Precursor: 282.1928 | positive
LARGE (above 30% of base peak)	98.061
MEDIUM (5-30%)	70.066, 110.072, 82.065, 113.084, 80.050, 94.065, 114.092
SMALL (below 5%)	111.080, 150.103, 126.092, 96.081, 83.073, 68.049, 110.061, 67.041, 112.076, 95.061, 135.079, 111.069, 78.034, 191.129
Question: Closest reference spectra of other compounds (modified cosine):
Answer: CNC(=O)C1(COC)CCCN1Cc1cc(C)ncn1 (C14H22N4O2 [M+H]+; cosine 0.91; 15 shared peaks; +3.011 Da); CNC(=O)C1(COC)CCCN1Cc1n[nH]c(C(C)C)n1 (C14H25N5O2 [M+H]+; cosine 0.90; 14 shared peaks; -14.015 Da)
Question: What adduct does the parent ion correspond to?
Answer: [M+H]+
Question: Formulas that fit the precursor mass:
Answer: C13H23N5O2 (+1.2 ppm), C10H24FN5O3 (-2.8 ppm), C8H24ClN9 (+4.3 ppm), C12H28ClN3O2 (-5.3 ppm), C11H22F3N5 (+9.9 ppm); 7 CHNOPSFCl formulas within 10 ppm
Question: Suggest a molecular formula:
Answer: C13H23N5O2
Question: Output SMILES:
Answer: CCc1nc(CN2CCCC2(COC)C(=O)NC)n[nH]1
Question: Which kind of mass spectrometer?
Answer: Bruker timsTOF Pro 2
Question: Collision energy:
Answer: 60 eV
Question: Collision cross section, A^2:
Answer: 166.2
